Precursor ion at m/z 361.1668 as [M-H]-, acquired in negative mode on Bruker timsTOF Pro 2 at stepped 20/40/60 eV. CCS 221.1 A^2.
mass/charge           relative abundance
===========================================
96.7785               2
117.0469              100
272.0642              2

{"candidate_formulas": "C13H23F5N4O2 (-0.1 ppm), C21H22N4O2 (-0.6 ppm), C13H26N6O4S (+1.2 ppm), C18H23FN4O3 (-3.7 ppm), C11H25F3N6O2S (+8.0 ppm); 61 CHNOPSFCl formulas within 10 ppm", "formula": "C21H22N4O2", "precursor_ion": "C21H21N4O2-", "smiles": "CCN1C(=O)CCc2cc(NC(=O)CCn3cnc4ccccc43)ccc21", "name": "3-(1H-1,3-benzodiazol-1-yl)-N-(1-ethyl-2-oxo-1,2,3,4-tetrahydroquinolin-6-yl)propanamide"}
